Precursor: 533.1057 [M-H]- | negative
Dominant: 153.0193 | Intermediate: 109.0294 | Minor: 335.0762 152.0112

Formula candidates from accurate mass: C22H27ClO13 (-2.0 ppm), C24H30Cl2FO6P (-2.1 ppm), C26H27ClO8S (+2.7 ppm); 338 CHNOPSFCl formulas within 5 ppm. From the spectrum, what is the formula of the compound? C22H27ClO13. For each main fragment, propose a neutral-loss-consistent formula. 153.0193 C7H5O4-, 152.0112 C7H4O4-, 109.0294 C6H5O2-. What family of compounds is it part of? Organooxygen compounds / Carbohydrates and carbohydrate conjugates. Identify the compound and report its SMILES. C1(O)C(CO)OC(OC2OC3CC4C(OC(=O)c5ccc(O)c(O)c5)C(Cl)C(O)(CO3)C24)C(O)C1O. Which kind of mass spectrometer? Orbitrap ID-X. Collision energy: NCE 45%.
